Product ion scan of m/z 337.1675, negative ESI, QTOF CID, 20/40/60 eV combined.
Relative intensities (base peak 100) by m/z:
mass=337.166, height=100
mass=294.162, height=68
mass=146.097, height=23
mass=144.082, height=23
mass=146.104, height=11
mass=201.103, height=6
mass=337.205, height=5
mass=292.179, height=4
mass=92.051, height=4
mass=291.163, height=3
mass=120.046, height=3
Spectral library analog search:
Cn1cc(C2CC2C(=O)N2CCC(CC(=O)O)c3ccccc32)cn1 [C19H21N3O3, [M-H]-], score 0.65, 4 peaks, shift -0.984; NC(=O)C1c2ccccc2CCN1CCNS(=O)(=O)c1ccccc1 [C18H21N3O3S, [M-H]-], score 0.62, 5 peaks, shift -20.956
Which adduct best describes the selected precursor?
[M-H]-
Candidate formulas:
C11H24ClFN8O (+0.6 ppm), C19H22N4O2 (+1.5 ppm), C14H23ClN8 (+4.0 ppm), C14H28FN2O4P (-6.8 ppm); 40 CHNOPSFCl formulas within 10 ppm
Molecular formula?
C19H22N4O2
Determine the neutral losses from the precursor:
CHNO (isocyanic acid) to 294.162
Structure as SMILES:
NC(=O)Nc1cccc(C(=O)N2CCC(Cc3cccnc3)CC2)c1
